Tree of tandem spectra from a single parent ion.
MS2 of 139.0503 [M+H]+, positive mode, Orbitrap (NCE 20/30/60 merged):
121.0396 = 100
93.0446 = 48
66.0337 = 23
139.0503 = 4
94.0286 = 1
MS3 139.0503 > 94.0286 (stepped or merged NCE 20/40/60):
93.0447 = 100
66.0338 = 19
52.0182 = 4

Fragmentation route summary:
C6H7N2O2+ -(CH3NO)-> C5H4NO+
Write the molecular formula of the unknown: C6H6N2O2. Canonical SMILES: O=C(O)C=Cc1cnc[nH]1. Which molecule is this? urocanic acid.
